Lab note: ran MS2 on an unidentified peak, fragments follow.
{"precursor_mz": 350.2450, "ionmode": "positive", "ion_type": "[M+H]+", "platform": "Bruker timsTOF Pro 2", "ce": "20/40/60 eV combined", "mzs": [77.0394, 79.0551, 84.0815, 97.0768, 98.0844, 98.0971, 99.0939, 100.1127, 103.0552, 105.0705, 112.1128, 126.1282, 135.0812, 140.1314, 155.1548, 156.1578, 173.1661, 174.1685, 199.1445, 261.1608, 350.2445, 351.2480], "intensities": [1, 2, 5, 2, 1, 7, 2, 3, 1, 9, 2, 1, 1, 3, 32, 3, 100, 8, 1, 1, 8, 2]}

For [M+H]+ the neutral molecule weighs 350.2450 - 1.0073 = 349.2377.
16 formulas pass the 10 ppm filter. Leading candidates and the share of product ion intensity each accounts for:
C12H31N9OS +1.4 ppm, 86%
C19H31N3O3 +3.4 ppm, 92%
C13H32N7O2P +6.3 ppm, 86%
Given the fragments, C19H31N3O3 is the most plausible formula (+3.4 ppm; RDBE 6).
Fragment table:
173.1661 C9H21N2O+, loss of C10H11NO2
155.1548 C9H19N2+, loss of C10H13NO3
105.0705 C8H9+, loss of C11H23N3O3
98.0971 C6H12N+, loss of C13H20N2O3
84.0815 C5H10N+, loss of C14H22N2O3
Product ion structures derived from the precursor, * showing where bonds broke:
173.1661 *N1CCN(CC(C)(C)O)C(C)C1
155.1548 *N1CCN(CC(*)(C)C)C(C)C1
105.0705 *Cc1cccc(C*)c1
Record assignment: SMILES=COCc1cccc(CNC(=O)N2CCN(CC(C)(C)O)C(C)C2)c1; formula=C19H31N3O3
